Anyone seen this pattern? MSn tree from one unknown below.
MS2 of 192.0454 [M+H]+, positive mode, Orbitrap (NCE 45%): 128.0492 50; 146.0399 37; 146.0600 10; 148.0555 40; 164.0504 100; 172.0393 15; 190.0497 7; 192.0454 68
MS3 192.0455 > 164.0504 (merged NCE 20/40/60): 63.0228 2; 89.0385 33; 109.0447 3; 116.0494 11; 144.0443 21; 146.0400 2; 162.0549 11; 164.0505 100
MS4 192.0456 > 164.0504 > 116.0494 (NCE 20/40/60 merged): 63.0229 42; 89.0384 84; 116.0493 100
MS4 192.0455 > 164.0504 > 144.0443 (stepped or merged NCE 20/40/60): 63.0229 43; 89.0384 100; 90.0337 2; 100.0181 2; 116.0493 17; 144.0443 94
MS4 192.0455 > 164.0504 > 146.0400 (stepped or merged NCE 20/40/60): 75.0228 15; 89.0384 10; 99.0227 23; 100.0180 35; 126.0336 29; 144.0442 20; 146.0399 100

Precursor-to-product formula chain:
C10H7FNO2+ -(CO)-> C9H7FNO+ -(CHFO)-> C8H6N+
C10H7FNO2+ -(CO)-> C9H7FNO+ -(FH)-> C9H6NO+
C10H7FNO2+ -(CO)-> C9H7FNO+ -(H2O)-> C9H5FN+
What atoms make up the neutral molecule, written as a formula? C10H6FNO2. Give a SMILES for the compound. O=C(O)c1cnc2c(F)cccc2c1.
